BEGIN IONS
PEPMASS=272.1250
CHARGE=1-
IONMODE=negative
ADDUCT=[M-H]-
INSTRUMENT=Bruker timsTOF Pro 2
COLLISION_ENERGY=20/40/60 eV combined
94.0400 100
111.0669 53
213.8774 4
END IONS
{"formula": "C12H15N7O", "smiles": "CC(NC(=O)Nc1ccc(C2CC2)nn1)c1nc[nH]n1", "name": "1-(6-cyclopropylpyridazin-3-yl)-3-[1-(1H-1,2,4-triazol-3-yl)ethyl]urea"}
